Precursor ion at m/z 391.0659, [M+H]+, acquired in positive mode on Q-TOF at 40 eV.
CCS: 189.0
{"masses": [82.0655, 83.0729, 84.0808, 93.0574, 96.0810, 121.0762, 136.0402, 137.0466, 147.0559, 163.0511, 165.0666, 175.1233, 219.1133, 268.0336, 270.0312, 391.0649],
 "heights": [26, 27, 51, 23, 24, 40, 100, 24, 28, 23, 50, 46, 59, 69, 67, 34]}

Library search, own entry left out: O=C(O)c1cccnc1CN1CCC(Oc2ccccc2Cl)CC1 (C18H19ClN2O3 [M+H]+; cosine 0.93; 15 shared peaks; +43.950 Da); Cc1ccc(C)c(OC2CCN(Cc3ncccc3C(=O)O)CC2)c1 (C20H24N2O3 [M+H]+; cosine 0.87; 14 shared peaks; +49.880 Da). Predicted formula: C18H19BrN2O3. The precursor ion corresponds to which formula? C18H20BrN2O3+. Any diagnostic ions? 84.0808 = tetrahydropyridinium (piperidine type). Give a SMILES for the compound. O=C(O)c1cccnc1CN1CCC(Oc2cccc(Br)c2)CC1. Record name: 2-{[4-(3-bromophenoxy)piperidin-1-yl]methyl}pyridine-3-carboxylic acid.
